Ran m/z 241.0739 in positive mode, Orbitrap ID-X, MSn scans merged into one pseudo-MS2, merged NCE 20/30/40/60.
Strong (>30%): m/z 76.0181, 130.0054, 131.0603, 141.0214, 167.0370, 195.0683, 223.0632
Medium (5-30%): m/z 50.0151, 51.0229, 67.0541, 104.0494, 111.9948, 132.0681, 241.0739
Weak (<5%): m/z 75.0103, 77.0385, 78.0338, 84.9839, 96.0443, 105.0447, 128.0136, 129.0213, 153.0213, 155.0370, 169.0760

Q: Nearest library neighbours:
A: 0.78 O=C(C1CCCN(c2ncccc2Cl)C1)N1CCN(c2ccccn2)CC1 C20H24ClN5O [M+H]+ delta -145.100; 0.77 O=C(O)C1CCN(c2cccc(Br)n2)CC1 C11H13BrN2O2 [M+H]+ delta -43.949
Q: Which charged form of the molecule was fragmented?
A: [M+H]+
Q: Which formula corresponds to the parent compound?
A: C11H13ClN2O2
Q: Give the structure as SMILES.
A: Clc1cccnc1N1CCCC(C(=O)O)C1
